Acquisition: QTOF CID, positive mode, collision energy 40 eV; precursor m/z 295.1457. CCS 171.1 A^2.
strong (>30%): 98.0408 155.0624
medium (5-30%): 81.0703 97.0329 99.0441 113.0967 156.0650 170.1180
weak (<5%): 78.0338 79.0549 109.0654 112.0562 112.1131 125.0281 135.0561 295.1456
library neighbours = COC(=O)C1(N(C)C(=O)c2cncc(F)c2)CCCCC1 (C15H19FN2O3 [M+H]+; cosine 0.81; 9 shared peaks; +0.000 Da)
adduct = [M+H]+
formula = C15H19FN2O3
fragments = 170.1180 C9H16NO2+; 155.0624 C7H8FN2O+; 113.0967 C7H13O+; 112.1131 C7H14N+; 98.0408 C5H5FN+; 97.0329 C5H4FN+; 81.0703 C6H9+
groups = ester; amide; methoxy; pyridine; aryl fluoride
smiles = COC(=O)C1(N(C)C(=O)c2ccncc2F)CCCCC1
